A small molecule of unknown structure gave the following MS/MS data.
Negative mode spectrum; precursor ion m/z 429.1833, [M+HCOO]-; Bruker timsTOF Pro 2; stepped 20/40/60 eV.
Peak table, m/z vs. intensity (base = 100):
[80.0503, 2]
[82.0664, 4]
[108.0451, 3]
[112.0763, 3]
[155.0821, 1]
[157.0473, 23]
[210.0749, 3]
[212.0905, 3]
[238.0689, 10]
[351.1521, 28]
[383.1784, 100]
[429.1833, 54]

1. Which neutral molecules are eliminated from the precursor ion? CH2O2 (formic acid from the adduct) to 383.1784
2. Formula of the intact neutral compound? C19H26F2N2O4
3. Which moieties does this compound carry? methoxy, urea, benzene ring
4. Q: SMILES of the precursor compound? COC1(CNC(=O)NC2CCCc3cc(OC(F)F)ccc32)CCOCC1
